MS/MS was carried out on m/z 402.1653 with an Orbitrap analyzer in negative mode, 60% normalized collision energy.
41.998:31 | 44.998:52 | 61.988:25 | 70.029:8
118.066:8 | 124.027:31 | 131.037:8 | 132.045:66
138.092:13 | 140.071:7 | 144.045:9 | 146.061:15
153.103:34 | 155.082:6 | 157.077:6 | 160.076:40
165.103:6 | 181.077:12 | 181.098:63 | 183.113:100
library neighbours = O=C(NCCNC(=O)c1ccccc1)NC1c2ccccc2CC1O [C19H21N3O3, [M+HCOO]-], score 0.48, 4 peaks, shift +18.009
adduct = [M+HCOO]-
candidate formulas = C12H20FN9O3 (-0.6 ppm), C17H22F3N3O2 (+1.9 ppm), C14H24ClN7O2 (-2.5 ppm), C17H25F2N3OS (-4.3 ppm), C19H23N3O4 (-4.9 ppm); 26 CHNOPSFCl formulas within 5 ppm
formula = C19H23N3O4
precursor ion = C20H24N3O6-
name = Protubonine A
smiles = CC(=O)N1c2ccccc2C2(O)CC3C(=O)NC(CC(C)C)C(=O)N3C12
